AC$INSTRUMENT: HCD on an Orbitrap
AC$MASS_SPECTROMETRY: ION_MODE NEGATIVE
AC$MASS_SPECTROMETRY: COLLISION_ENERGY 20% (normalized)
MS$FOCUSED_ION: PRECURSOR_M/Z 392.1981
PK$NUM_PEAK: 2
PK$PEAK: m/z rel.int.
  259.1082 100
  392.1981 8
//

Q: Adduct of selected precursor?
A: [M-H]-
Q: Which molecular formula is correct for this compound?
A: C23H27N3O3
Q: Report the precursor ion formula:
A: C23H26N3O3-
Q: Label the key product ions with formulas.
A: 259.1082 C14H15N2O3-
Q: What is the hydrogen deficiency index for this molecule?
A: 12
Q: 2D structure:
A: CCc1ccccc1N1CC(C(=O)Nc2ccc(CC(=O)N(C)C)cc2)CC1=O
Q: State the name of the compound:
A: N-{4-[(dimethylcarbamoyl)methyl]phenyl}-1-(2-ethylphenyl)-5-oxopyrrolidine-3-carboxamide
